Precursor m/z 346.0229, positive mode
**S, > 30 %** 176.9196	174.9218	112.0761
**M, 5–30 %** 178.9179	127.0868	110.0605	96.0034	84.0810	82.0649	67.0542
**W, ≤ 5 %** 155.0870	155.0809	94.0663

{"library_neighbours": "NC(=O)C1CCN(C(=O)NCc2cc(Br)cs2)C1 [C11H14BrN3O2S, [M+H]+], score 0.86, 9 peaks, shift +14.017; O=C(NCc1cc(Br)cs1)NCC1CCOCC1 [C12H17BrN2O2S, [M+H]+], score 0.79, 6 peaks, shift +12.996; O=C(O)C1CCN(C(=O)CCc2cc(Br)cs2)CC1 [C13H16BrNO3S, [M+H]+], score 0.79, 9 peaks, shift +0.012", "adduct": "[M+H]+", "formula": "C12H16BrN3O2S", "diagnostic_ions": "84.0810 = tetrahydropyridinium (piperidine type)", "groups": "amide, urea, piperidine, thiophene, aryl bromide", "smiles": "NC(=O)C1CCN(C(=O)NCc2cc(Br)cs2)CC1", "instrument": "Bruker timsTOF Pro 2", "collision_energy": "40 eV", "ccs": "167.4"}
